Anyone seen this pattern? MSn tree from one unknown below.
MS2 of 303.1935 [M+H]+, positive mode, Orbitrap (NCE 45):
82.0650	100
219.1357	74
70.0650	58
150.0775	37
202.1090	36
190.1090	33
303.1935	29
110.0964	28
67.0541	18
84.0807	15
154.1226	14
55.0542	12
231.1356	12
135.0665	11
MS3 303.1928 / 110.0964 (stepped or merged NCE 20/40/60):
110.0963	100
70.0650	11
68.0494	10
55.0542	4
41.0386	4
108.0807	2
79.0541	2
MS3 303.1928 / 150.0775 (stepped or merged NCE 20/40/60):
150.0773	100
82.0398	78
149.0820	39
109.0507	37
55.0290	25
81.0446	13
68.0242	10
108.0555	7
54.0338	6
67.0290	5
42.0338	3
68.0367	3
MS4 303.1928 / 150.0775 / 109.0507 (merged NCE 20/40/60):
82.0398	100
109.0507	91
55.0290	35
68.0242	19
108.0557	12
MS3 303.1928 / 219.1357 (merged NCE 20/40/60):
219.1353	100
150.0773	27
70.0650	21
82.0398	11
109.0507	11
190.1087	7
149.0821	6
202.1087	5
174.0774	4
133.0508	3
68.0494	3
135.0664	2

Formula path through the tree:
C15H23N6O+, minus C8H11N5O gives C7H12N+
C15H23N6O+, minus C9H15NO gives C6H8N5+, minus C2H3N gives C4H5N4+
C15H23N6O+, minus C5H8O gives C10H15N6+
1. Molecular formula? C15H22N6O
2. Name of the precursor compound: N-{3-methyl-[1,2,4]triazolo[4,3-a]pyrazin-8-yl}-1-(oxan-4-yl)pyrrolidin-3-amine
3. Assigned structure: Cc1nnc2c(NC3CCN(C4CCOCC4)C3)nccn12
